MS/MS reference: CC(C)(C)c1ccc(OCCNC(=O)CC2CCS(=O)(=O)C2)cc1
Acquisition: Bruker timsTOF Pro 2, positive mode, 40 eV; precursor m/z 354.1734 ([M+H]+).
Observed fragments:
110.0614:19[C6H8NO+] 124.0762:11[C7H10NO+] 133.0308:27[C5H9O2S+] 138.0918:15[C8H12NO+] 139.0997:17[C8H13NO+] 160.0431:90[C6H10NO2S+] 161.0281:11[C6H9O3S+] 161.0361:5 204.0691:100[C8H14NO3S+] 205.0771:6[C8H15NO3S+] 260.1612:7 260.1677:8
Ion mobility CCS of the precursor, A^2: 194.7
